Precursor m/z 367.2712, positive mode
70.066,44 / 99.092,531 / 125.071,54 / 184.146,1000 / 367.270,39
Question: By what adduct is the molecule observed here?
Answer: [M+H]+
Question: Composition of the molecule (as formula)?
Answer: C19H34N4O3
Question: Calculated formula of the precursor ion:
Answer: C19H35N4O3+
Question: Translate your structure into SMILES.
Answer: CC(C)CC1OCCCC1NC(=O)N1CCN(CC(=O)NC2CC2)CC1
Question: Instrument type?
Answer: Bruker timsTOF Pro 2
Question: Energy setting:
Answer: 20/40/60 eV combined
Question: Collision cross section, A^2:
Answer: 200.5
